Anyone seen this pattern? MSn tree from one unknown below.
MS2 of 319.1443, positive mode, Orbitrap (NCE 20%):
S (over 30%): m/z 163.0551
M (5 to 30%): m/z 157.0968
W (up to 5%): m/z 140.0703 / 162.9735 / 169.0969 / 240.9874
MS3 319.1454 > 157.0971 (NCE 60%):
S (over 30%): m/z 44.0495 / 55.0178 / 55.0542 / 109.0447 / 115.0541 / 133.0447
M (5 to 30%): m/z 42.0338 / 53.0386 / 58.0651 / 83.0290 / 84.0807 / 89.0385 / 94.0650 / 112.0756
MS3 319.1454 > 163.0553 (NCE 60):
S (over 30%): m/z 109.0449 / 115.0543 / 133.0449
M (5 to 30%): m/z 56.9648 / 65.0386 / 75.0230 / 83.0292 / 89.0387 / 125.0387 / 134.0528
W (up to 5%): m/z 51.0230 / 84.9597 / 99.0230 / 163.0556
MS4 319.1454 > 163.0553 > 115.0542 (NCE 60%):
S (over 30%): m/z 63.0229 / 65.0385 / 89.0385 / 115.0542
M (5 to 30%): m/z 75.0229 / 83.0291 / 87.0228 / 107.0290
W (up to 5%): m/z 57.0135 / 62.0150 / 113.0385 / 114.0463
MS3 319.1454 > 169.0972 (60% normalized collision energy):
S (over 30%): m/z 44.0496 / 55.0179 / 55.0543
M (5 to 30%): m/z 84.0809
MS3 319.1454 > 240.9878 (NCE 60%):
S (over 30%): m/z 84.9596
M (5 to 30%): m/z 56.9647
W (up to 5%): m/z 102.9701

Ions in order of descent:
C17H20FN2O3+ -(C10H7FO)-> C7H13N2O2+
C17H20FN2O3+ -(C7H12N2O2)-> C10H8FO+ -(CHFO)-> C9H7+
C17H20FN2O3+ -(C9H7FO)-> C8H13N2O2+
- Adduct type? [M+H]+
- Empirical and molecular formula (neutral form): C17H19FN2O3
- Proposed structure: Cc1c(CNC(=O)C2CCN(C)C(=O)C2)oc2ccc(F)cc12
